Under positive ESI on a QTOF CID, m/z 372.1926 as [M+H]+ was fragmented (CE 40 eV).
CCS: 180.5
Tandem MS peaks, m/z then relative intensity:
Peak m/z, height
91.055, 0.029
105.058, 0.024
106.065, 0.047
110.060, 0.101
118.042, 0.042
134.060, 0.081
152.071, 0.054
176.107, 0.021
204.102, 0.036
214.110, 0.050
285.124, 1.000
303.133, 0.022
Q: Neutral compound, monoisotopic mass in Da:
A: 371.1845
Q: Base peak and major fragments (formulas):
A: 285.124 C16H17N2O3+, 214.110 C13H14N2O+, 204.102 C12H14NO2+, 152.071 C8H10NO2+, 134.060 C8H8NO+, 110.060 C6H8NO+, 106.065 C7H8N+
Q: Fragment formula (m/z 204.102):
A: C12H14NO2+
Q: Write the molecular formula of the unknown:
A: C20H25N3O4
Q: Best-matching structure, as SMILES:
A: Cc1noc(C)c1CCC(=O)NCc1ccc(C(=O)N2CCOCC2)cc1
